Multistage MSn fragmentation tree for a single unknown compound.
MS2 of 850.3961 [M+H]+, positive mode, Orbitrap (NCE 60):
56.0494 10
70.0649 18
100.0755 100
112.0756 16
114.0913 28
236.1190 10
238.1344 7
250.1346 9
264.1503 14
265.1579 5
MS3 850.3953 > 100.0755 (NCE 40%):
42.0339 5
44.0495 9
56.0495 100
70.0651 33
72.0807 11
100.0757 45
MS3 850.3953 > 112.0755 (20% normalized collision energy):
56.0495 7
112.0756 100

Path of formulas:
C46H56N7O7S+ -(C41H46N6O6S)-> C5H10NO+
C46H56N7O7S+ -(C40H46N6O6S)-> C6H10NO+
Q: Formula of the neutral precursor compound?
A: C46H55N7O7S
Q: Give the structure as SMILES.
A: Cc1nn(C)c(COc2ccc(N3CCN(S(=O)(=O)N(C)C)CC3)cc2)c1-c1cccc2c(CCCOc3cccc4ccccc34)c(C(=O)O)n(CCN3CCOCC3)c12
